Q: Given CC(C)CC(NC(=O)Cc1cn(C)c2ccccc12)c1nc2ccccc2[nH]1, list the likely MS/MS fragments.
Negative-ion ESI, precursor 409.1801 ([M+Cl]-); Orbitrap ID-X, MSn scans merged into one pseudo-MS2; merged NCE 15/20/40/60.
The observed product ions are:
41.998 3 CNO-
117.045 22 C7H5N2-
143.061 6 C9H7N2-
185.108 2 C12H13N2-
202.134 100 C12H16N3-
373.202 30 C23H25N4O-
